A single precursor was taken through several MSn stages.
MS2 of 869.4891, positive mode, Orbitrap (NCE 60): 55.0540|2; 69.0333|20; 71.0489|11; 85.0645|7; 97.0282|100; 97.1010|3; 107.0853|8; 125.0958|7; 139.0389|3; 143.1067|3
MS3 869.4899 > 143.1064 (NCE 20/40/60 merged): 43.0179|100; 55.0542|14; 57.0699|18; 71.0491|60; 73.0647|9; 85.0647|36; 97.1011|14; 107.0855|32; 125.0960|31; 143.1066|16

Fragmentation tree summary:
C45H73O16+ -(C37H58O14)-> C8H15O2+
Selected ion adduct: [M+H]+
Formula: C45H72O16
Assign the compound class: Steroidal glycosides
Give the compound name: Isoastragaloside I
Best-matching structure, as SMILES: CC(=O)OC1COC(OC2CCC34CC35CCC3(C)C(C6(C)CCC(C(C)(C)O)O6)C(O)CC3(C)C5CC(OC3OC(CO)C(O)C(O)C3O)C4C2(C)C)C(OC(C)=O)C1O
What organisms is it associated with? Astragalus mongholicus, Astragalus membranaceus, Astragalus spinosus
